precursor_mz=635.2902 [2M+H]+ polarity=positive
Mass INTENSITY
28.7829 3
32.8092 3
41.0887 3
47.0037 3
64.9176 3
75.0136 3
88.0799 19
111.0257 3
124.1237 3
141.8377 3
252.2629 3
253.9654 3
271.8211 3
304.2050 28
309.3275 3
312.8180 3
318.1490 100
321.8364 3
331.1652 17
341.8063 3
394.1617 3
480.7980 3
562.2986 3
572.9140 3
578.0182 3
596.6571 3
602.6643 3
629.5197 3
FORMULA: C13H23N3O4S
RDBE: 4
SMILES: O=C(NC1CCCN(S(=O)(=O)C2CC2)C1)N1CCOCC1
INSTRUMENT: Bruker timsTOF Pro 2
COLLISION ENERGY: 20/40/60 eV combined
CCS: 234.3
